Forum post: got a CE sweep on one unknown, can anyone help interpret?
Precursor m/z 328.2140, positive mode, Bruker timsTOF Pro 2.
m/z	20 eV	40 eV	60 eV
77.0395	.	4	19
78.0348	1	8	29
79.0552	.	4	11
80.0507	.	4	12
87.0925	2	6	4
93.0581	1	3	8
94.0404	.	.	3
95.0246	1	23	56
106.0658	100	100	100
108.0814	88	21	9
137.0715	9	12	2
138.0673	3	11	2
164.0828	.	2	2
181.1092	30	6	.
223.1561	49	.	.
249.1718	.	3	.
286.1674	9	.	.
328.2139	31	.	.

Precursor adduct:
[M+H]+
Formula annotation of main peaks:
223.1561 C11H19N4O+; 181.1092 C8H13N4O+; 138.0673 C6H8N3O+; 137.0715 C7H9N2O+; 108.0814 C7H10N+; 106.0658 C7H8N+; 95.0246 C4H3N2O+; 80.0507 C5H6N+
Write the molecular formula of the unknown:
C18H25N5O
Assigned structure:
CC(c1cccnc1)N1CCN(C(=O)c2ccnn2C(C)C)CC1
